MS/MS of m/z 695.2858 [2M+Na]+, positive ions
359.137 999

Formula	C20H20N2O3
Instrument	Bruker timsTOF Pro 2
Collision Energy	20/40/60 eV combined
Ccs	258.3
